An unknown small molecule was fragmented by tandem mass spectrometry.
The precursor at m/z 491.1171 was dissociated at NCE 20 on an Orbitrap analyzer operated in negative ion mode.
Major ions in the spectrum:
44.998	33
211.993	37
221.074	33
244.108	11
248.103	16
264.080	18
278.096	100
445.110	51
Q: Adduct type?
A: [M+HCOO]-
Q: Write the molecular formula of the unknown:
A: C21H23ClN4O3S
Q: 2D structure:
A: c12ncc(CCC)c(SCC(=O)NCc3ccccc3Cl)c1c(=O)n(C)c(=O)n2C
